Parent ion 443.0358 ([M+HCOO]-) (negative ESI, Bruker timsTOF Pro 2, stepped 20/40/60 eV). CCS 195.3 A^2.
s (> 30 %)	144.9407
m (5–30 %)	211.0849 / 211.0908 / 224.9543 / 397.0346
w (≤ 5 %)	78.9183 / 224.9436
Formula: C18H15BrN4O2
Precursor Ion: C19H16BrN4O4-
Fragments: 397.0346 C18H14BrN4O2-, 211.0908 C13H11N2O-, 144.9407 C3H2BrN2-
Smiles: O=C(c1cc(Cn2cc(Br)cn2)on1)N1CC2(CC2)c2ccccc21
Name: 1'-{5-[(4-bromo-1H-pyrazol-1-yl)methyl]-1,2-oxazole-3-carbonyl}-1',2'-dihydrospiro[cyclopropane-1,3'-indole]
